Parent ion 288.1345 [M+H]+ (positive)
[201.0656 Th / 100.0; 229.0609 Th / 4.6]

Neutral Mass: 287.1270
Candidate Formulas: C15H17N3O3 (+0.8 ppm), C13H19F2N3S (+1.6 ppm), C12H21ClF3NO (+2.9 ppm), C12H24ClF2NS (-4.8 ppm), C13H22NO4P (-4.9 ppm); 14 CHNOPSFCl formulas within 5 ppm
Formula: C15H17N3O3
Fragments: 229.0609 C12H9N2O3+; 201.0656 C11H9N2O2+
Smiles: N(CC(=O)NC(C)C)C(=O)c1ccnc(-c2ccco2)c1
Instrument: Orbitrap ID-X
Collision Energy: NCE 30
